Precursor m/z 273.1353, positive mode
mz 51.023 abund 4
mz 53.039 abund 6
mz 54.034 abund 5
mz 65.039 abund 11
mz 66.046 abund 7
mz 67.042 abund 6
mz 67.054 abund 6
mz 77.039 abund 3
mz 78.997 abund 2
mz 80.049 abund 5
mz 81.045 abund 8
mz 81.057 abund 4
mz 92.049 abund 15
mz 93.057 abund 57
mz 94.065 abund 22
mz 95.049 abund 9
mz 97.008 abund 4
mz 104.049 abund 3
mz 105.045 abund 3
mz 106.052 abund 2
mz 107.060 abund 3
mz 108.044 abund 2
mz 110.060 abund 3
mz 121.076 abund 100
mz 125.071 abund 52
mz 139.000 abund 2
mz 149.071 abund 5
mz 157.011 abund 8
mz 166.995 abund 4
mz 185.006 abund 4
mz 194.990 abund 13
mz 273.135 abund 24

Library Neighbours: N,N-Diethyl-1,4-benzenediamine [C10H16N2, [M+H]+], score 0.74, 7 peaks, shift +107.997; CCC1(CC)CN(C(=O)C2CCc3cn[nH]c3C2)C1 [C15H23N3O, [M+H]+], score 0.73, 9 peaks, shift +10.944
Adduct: [M+H]+
Candidate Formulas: C9H19F3N4S (-0.8 ppm), C6H18ClFN8O (+1.5 ppm), C11H17FN4O3 (-1.6 ppm), C14H16N4O2 (+2.6 ppm), C14H24OS2 (+4.3 ppm); 10 CHNOPSFCl formulas within 5 ppm
Formula: C14H16N4O2
Smiles: O=C(NOCc1cccnc1)C1CCCc2cn[nH]c21
Instrument: Orbitrap ID-X, MSn scans merged into one pseudo-MS2
Collision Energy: stepped or merged NCE 20/30/40/60
